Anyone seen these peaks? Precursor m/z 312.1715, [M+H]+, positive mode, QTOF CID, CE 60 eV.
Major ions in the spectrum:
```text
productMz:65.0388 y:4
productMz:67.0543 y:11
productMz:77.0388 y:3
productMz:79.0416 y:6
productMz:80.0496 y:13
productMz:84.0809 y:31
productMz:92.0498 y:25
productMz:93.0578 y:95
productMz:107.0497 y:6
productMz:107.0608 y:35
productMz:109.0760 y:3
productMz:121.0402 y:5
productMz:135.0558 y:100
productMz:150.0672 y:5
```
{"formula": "C18H21N3O2", "smiles": "O=C(NCc1cccnc1)NC1CCCC1Oc1ccccc1"}
